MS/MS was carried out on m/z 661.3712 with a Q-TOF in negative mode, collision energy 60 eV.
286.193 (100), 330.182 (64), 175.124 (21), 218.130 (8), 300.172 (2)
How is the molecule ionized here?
[2M-H]-
Predicted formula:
C18H25N3O3
SMILES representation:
C1CCCC(C)N1c1cc(C(=O)N2CCC(C)(C(=O)O)C2)ccn1
Compound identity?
3-methyl-1-[2-(2-methylpiperidin-1-yl)pyridine-4-carbonyl]pyrrolidine-3-carboxylic acid
